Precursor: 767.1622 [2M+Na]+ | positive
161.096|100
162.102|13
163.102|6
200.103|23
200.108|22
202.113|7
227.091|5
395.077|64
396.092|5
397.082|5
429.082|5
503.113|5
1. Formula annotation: C15H15F3N4O2S
2. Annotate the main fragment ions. 161.096 C11H13O+
3. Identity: 1-[cyclopropyl(4-methoxyphenyl)methyl]-3-[5-(trifluoromethyl)-1,3,4-thiadiazol-2-yl]urea
4. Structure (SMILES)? COc1ccc(C(NC(=O)Nc2nnc(C(F)(F)F)s2)C2CC2)cc1
5. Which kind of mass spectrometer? Bruker timsTOF Pro 2
6. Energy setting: 40 eV
7. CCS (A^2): 251.8
